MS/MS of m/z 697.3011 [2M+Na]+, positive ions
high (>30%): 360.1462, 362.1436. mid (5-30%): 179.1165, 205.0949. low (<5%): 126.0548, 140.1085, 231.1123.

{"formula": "C17H24ClN3O2", "groups": "lactam; urea; benzene ring; aryl chloride", "smiles": "CC(NC(=O)NCCN1CCCCCC1=O)c1ccccc1Cl", "instrument": "Bruker timsTOF Pro 2", "collision_energy": "60 eV", "ccs": "260.6"}
